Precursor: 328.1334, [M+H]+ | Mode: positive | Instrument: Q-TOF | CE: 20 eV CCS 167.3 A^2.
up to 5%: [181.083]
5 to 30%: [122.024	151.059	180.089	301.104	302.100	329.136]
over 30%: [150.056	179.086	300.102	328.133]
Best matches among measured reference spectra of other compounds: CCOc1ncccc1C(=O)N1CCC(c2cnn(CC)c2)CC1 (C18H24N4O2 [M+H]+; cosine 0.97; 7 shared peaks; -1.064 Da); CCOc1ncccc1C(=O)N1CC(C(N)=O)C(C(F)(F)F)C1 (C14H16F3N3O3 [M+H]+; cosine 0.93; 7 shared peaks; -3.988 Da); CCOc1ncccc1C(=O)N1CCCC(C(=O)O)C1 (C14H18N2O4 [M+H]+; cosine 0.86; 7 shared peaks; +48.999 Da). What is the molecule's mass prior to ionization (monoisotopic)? 327.1253. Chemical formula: C14H21N3O4S. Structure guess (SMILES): CCOc1ncccc1C(=O)N1CCCN(S(C)(=O)=O)CC1.
